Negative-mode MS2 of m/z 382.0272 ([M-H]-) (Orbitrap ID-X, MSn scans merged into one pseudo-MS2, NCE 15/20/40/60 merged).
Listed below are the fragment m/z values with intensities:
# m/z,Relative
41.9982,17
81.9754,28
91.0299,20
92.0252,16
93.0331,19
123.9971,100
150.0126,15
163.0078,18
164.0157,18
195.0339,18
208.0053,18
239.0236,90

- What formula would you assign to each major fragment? 239.0236 C8H7N4O3S-; 164.0157 C6H4N4S-; 163.0078 C6H3N4S-; 150.0126 C6H4N3S-; 123.9971 C4H2N3S-; 81.9754 C3NS-; 41.9982 CNO-
- Chemical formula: C13H13N5O5S2
- Determine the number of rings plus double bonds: 10
- What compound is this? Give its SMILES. CON=C(C(=O)NC1C(=O)N2C(C(=O)O)=CCSC12)c1csc(N)n1
- Proposed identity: ceftizoxime
